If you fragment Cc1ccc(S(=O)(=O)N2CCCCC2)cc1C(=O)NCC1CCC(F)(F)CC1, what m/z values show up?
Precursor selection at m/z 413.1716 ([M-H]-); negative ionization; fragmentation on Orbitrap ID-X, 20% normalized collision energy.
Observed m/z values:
**high, > 30 %** 393.1655 [C20H26FN2O3S-], 413.1718 [C20H27F2N2O3S-]
**mid, 5–30 %** 238.0900 [C12H16NO2S-]
